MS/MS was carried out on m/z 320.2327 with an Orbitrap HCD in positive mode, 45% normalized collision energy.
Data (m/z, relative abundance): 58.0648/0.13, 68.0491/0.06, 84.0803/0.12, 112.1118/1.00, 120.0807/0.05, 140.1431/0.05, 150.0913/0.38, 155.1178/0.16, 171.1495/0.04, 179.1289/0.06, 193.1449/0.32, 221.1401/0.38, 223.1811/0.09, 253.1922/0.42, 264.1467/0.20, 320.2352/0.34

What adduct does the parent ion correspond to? [M+H]+. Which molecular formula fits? C18H29N3O2. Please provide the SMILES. c1ccn(C2(CC(=O)NCC3CCCN3CC)CCOCC2)c1.
